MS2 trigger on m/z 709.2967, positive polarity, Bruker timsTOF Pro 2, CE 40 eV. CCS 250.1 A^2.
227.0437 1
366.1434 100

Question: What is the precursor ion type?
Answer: [2M+Na]+
Question: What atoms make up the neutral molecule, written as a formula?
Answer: C18H21N3O4
Question: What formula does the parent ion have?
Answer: C36H42N6NaO8+
Question: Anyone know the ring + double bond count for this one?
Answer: 10
Question: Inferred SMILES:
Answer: O=C(O)CCC1CCCCN1C(=O)Cn1ncc2ccccc2c1=O
Question: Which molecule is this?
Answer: 3-{1-[2-(1-oxo-1,2-dihydrophthalazin-2-yl)acetyl]piperidin-2-yl}propanoic acid
